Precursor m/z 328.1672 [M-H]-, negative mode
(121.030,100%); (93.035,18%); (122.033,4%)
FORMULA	C18H23N3O3
FRAGMENTS	121.030 C7H5O2-, 93.035 C6H5O-
SMILES	CCC(C)n1ncc(C(=O)N2CCOc3cc(O)ccc3C2)c1C
INSTRUMENT	Bruker timsTOF Pro 2
COLLISION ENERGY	60 eV
CCS	181.7
